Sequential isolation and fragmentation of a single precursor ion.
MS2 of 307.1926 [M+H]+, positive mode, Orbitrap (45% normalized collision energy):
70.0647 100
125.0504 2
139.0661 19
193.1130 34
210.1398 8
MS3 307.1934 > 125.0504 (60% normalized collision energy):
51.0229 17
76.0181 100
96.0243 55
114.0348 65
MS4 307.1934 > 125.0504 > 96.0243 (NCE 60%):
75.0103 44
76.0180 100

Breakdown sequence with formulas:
C16H24FN4O+ -(C10H18N2O)-> C6H6FN2+ -(CH3N)-> C5H3FN+
{"formula": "C16H23FN4O", "smiles": "O=C(NCC1CCCN(c2ccc(F)cn2)C1)C1CCCN1"}
